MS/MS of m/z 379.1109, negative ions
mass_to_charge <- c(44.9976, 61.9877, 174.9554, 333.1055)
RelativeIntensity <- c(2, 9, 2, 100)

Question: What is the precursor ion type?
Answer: [M+HCOO]-
Question: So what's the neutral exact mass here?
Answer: 334.1129
Question: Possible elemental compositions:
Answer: C10H24FN2O5PS (-0.2 ppm), C17H16F2N2O3 (-0.6 ppm), C14H17F3N2O4 (-4.0 ppm), C12H25ClFO5P (+4.4 ppm); 40 CHNOPSFCl formulas within 5 ppm
Question: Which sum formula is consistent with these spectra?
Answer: C17H16F2N2O3
Question: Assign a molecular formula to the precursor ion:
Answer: C18H17F2N2O5-
Question: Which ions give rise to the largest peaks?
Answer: 333.1055 C17H15F2N2O3-
Question: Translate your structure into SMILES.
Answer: COc1cc(=O)n2c(c1C(=O)Nc1cc(F)cc(F)c1)CCCC2
Question: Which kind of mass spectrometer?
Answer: Orbitrap ID-X
Question: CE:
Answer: merged NCE 15/20
